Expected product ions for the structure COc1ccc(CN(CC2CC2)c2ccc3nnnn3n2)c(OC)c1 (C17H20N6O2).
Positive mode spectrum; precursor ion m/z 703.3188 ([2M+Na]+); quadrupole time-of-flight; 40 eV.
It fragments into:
strong (>30%): 216.1009 363.1550 [C17H20N6NaO2+]
medium (5-30%): 101.0091 101.0123 151.0732 151.0770 [C9H11O2+] 174.0660 205.1063 242.1185
weak (<5%): 78.0468 [C6H6+] 157.0697
CCS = 254.3
